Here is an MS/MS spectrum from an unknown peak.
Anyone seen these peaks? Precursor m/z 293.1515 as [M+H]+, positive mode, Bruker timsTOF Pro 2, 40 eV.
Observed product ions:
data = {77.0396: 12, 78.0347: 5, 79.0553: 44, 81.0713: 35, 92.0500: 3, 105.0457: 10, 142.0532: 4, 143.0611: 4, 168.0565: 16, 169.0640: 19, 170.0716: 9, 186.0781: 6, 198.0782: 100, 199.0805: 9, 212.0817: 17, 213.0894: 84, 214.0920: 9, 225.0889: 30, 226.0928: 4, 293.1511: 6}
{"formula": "C16H16N6", "smiles": "C(=CC1CC1)CNc1ccc2nnc(-c3ccccn3)n2n1"}
